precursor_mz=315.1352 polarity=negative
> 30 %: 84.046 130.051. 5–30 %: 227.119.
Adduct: [M-H]-
Neutral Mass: 316.1423
Formula: C17H20N2O4
Precursor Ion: C17H19N2O4-
Groups: carboxylic acid; amide; benzene ring; indole; morpholine
Smiles: Cc1cccc2c(CCC(=O)N3CCOC(C(=O)O)C3)c[nH]c12
Name: 4-[3-(7-methyl-1H-indol-3-yl)propanoyl]morpholine-2-carboxylic acid
Instrument: Bruker timsTOF Pro 2
Collision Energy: 40 eV
Ccs: 167.4
